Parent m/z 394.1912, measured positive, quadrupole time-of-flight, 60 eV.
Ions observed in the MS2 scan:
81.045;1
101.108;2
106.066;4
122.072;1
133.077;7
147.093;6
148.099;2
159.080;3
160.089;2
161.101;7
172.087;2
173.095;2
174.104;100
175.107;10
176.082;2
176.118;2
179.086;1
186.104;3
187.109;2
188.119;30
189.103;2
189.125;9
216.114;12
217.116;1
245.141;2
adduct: [M+H]+
formula: C18H27N5O3S
name: 1-(4-methanesulfonyl-1,4-diazepan-1-yl)-3-{2,5,7-trimethylpyrazolo[1,5-a]pyrimidin-6-yl}propan-1-one
smiles: O=S(C)(=O)N1CCCN(C(=O)CCc2c(C)nc3cc(C)nn3c2C)CC1
